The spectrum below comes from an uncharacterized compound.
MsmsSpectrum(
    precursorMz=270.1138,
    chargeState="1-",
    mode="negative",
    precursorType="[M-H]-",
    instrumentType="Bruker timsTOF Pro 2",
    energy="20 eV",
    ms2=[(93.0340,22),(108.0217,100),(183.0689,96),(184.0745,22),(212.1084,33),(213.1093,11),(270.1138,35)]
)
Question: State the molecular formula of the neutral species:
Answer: C16H17NO3
Question: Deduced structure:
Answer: CCOc1ccc(OCC(=O)Nc2ccccc2)cc1
